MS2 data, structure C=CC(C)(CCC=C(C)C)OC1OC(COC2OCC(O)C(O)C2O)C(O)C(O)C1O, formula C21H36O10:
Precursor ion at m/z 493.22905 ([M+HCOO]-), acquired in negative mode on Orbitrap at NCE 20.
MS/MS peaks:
strong (>30%): 447.22040 315.17892
medium (5-30%): 161.04527 101.02432 71.01368 44.99798
weak (<5%): 149.04540 89.02427
